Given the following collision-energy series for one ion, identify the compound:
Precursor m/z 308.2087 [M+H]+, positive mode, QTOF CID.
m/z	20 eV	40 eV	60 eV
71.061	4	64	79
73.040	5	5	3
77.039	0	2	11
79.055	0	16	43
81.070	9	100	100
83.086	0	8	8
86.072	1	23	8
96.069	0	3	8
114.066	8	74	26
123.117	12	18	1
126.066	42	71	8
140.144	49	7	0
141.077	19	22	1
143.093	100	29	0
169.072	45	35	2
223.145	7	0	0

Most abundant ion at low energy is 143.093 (C5H11N4O+); at high energy it is 81.070 (C6H9+).
1. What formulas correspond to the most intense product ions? 169.072 C6H9N4O2+, 143.093 C5H11N4O+, 141.077 C5H9N4O+, 140.144 C9H18N+, 126.066 C5H8N3O+, 123.117 C9H15+, 114.066 C4H8N3O+, 86.072 C3H8N3+
2. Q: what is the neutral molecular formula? C15H25N5O2
3. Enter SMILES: CN(C)c1noc(CNC(=O)NC2CC2C2CCCCC2)n1
